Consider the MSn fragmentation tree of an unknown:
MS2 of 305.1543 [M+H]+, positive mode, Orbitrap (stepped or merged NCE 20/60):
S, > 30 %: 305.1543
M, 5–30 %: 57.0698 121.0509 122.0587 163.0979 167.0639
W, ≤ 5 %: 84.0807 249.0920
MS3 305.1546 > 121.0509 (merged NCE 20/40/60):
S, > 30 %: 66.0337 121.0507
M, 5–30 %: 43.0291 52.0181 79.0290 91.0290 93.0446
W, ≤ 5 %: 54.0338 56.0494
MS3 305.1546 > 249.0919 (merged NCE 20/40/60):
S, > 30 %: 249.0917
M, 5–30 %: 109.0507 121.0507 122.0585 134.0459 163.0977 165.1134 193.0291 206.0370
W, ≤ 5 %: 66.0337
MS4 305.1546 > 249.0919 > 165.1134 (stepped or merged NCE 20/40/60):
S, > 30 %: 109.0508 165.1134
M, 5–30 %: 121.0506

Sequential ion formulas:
C14H21N6S+ -(C4H8)-> C10H13N6S+
formula	C14H20N6S
smiles	CC(C)Cc1cc(-c2nn3c(C(C)(C)C)nnc3s2)n[nH]1
